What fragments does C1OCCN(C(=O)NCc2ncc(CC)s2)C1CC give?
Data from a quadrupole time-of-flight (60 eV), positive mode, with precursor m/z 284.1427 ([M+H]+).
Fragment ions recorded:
pk 70.0301 117 C3H4NO+
pk 70.9957 22
pk 72.0457 21 C3H6NO+
pk 82.0664 86 C5H8N+
pk 84.0037 44
pk 88.0402 82 C3H6NO2+
pk 93.0588 82 C6H7N+
pk 97.0112 104 C5H5S+
pk 99.0272 1000
pk 111.0149 21 C5H5NS+
pk 116.1076 58 C6H14NO+
pk 126.0379 848 C6H8NS+
Ion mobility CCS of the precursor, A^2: 168.1
